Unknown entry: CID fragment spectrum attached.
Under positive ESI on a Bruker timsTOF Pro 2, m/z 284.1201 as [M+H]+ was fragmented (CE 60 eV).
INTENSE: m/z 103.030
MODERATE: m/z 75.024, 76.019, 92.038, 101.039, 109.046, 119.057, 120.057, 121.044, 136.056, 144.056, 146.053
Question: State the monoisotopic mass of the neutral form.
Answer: 283.1121
Question: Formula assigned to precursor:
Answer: C16H15FN3O+
Question: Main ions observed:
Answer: 146.053 C10H7F+, 144.056 C8H6N3+, 136.056 C8H7FN+, 121.044 C8H6F+, 109.046 C7H6F+
Question: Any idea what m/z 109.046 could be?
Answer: C7H6F+
Question: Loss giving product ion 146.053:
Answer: C6H8N3O
Question: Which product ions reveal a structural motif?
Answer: 109.046 = fluorobenzyl
Question: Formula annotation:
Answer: C16H14FN3O
Question: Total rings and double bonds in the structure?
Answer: 11
Question: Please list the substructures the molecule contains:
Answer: aniline nitrogen; nitrile; benzene ring; pyridine; morpholine; aryl fluoride
Question: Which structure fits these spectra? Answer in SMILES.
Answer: N#Cc1ccc(N2CCOC(c3ccc(F)cc3)C2)nc1
